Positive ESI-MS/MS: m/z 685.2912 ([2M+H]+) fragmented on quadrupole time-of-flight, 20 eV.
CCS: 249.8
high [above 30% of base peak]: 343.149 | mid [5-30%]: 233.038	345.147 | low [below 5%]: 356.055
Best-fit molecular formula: C16H23FN2O3S.
